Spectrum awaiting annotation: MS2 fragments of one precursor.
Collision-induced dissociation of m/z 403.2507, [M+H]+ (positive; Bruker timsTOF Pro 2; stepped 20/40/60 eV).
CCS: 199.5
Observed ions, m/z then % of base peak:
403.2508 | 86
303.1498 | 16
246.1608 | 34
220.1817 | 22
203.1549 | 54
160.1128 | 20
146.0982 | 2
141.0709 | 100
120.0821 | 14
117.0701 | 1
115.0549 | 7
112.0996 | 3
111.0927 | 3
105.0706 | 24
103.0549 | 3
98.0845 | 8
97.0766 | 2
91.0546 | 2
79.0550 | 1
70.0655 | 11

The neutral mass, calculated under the [M+H]+ assumption, is 403.2507 - 1.0073 = 402.2434 Da.
Within 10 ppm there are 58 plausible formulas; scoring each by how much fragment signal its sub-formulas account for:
C23H35N2O2P -0.5 ppm, 95%
C22H31FN4O2 +0.8 ppm, 95%
C24H35ClN2O -0.9 ppm, 95%
C25H30N4O +3.6 ppm, 100%
C22H34N4OS -4.7 ppm, 95%
Final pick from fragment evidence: C25H30N4O, at +3.6 ppm, RDBE 13.
Identify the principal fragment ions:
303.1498 C20H19N2O+, loss of C5H12N2
246.1608 C14H20N3O+, loss of C11H11N
220.1817 C13H22N3+, loss of C12H9NO
203.1549 C13H19N2+, loss of C12H12N2O
160.1128 C11H14N+, loss of C14H17N3O
141.0709 C11H9+, loss of C14H22N4O
120.0821 C8H10N+, loss of C17H21N3O
105.0706 C8H9+, loss of C17H22N4O
70.0655 C4H8N+, loss of C21H23N3O
Parts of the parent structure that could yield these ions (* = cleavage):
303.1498 *CC(NC(=O)NCc1ccc2ccccc2c1)c1ccccc1
246.1608 *C(=O)NC(CN1CCN(C)CC1)c1ccccc1
220.1817 *NC(CN1CCN(C)CC1)c1ccccc1
203.1549 *C(CN1CCN(C)CC1)c1ccccc1
Output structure CN1CCN(CC(NC(=O)NCc2ccc3ccccc3c2)c2ccccc2)CC1, formula C25H30N4O.
